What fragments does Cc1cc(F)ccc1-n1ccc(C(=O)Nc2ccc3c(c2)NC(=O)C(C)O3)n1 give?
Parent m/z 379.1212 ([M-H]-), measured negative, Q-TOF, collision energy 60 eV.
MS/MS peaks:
strong (>30%): 124.057 134.041 148.058 175.068
medium (5-30%): 147.048 149.035 159.020 175.016 175.051
weak (<5%): 114.035 121.040 203.046
